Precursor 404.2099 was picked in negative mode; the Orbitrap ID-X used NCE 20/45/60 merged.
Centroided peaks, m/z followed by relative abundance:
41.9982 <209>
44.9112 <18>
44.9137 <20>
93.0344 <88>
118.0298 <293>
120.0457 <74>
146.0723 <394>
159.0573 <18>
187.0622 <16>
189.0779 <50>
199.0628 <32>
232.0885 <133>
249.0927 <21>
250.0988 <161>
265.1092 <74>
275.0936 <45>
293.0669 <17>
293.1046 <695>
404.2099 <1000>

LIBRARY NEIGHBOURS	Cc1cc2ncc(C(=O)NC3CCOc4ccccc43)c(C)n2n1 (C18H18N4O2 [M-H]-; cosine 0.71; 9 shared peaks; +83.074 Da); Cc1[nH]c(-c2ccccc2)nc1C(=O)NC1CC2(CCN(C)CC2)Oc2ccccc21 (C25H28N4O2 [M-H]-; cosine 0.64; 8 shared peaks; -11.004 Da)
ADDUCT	[M-H]-
CANDIDATE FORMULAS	C19H36Cl2F3N (-1.3 ppm), C23H27N5O2 (+1.7 ppm), C23H35NOS2 (+2.9 ppm); 33 CHNOPSFCl formulas within 5 ppm
FORMULA	C23H27N5O2
FRAGMENTS	293.1046 C16H13N4O2-, 146.0723 C8H8N3-, 118.0298 C7H4NO-
RDBE	13
SMILES	Cc1cc(C(=O)NC2CC3(CCN(C)CC3)Oc3ccccc32)c2c(C)[nH]nc2n1
